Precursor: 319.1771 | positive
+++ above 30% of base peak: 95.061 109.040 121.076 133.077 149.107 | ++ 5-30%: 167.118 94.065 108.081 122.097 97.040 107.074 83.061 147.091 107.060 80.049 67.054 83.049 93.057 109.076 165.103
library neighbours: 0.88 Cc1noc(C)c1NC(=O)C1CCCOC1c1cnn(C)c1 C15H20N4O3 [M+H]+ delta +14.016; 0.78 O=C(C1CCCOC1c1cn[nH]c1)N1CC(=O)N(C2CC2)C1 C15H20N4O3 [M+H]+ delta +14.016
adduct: [M+H]+
candidate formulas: C16H22N4O3 (+2.0 ppm), C14H27N2O4P (-3.2 ppm), C15H26O7 (+6.2 ppm), C16H22F4N2 (-6.6 ppm), C13H26N4O3S (-8.6 ppm); 23 CHNOPSFCl formulas within 10 ppm
formula: C16H22N4O3
fragments: 167.118 C9H15N2O+, 149.107 C9H13N2+, 133.077 C8H9N2+, 121.076 C7H9N2+, 109.040 C5H5N2O+, 97.040 C4H5N2O+, 95.061 C5H7N2+, 94.065 C6H8N+
smiles: o1nc(C)c(NC(=O)C2CCCOC2c2cnn(C)c2)c1CC
name: (2R,3R)-N-(5-ethyl-3-methyl-1,2-oxazol-4-yl)-2-(1-methyl-1H-pyrazol-4-yl)oxane-3-carboxamide
instrument: Bruker timsTOF Pro 2
collision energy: 40 eV
ccs: 181.2
